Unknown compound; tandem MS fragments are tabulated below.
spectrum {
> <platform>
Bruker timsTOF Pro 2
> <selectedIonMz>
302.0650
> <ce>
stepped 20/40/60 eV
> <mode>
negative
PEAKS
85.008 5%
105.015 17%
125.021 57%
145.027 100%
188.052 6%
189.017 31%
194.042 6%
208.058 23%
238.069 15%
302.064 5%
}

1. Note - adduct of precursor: [M-H]-
2. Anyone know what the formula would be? C13H12F3NO4
3. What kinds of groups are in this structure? carboxylic acid; amide; benzene ring; morpholine; aryl fluoride
4. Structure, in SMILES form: O=C(O)C1COCCN1C(=O)c1ccc(C(F)F)cc1F
